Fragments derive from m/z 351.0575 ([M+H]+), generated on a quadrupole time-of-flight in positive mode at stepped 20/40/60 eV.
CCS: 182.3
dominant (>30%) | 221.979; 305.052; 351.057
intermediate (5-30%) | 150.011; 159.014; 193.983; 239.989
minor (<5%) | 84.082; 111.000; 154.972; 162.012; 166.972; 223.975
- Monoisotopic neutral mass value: 350.0492
- PRECURSOR_FORMULA: C16H16ClN2O3S+
- Determine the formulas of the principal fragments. 305.052 C15H14ClN2OS+, 221.979 C10H5ClNOS+, 193.983 C9H5ClNS+, 159.014 C9H5NS+
- Peak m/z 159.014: C9H5NS+
- Which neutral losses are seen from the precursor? CH2O2 (formic acid (or H2O + CO)) to 305.052
- Formula: C16H15ClN2O3S
- RDB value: 10
- Groups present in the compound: carboxylic acid, amide, benzene ring, pyrrolidine, thiazole, aryl chloride
- Which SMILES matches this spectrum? C(=O)(c1csc(-c2cccc(Cl)c2)n1)N1CCC(C)(C(=O)O)C1
- Identity: 1-[2-(3-chlorophenyl)-1,3-thiazole-4-carbonyl]-3-methylpyrrolidine-3-carboxylic acid
